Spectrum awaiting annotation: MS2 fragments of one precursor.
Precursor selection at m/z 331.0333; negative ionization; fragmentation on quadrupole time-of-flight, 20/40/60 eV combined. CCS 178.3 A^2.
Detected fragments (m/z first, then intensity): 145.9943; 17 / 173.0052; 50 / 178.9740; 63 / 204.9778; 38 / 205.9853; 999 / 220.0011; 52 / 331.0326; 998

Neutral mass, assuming [M-H]-: 331.0333 + 1.0073 = 332.0406 Da.
Formula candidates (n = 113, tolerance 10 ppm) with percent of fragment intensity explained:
C10H9FN4O8 +0.4 ppm, 100%
C11H13N2O8P -1.1 ppm, 100%
C14H12N4O2S2 +1.2 ppm, 100%
Equally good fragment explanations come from C14H12N4O2S2 and C10H9FN4O8. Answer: C14H12N4O2S2, with +1.2 ppm error and RDBE 11.
Major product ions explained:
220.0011 C9H6N3S2-, loss of C5H5NO2
205.9853 C8H4N3S2-, loss of C6H7NO2
Fragments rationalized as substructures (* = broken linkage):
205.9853 *Nc1nc2ccc3scnc3c2s1
Conclusion: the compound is CNC(=O)C1(C(=O)Nc2nc3ccc4scnc4c3s2)CC1, formula C14H12N4O2S2.
